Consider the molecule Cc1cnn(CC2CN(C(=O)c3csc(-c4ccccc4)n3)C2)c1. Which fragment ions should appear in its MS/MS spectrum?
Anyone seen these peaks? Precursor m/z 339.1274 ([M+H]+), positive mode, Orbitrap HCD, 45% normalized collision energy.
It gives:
41.0386|3 / 43.0542|6 / 83.0601|3 / 95.0601|17 / 123.0914|9 / 135.0914|28 / 136.0214|3 / 153.1019|49 / 174.0371|2 / 178.0973|63 / 187.0322|9 / 188.0162|6 / 206.0267|100 / 214.0685|2 / 217.0428|8 / 239.0634|10 / 257.0739|62 / 339.1264|28
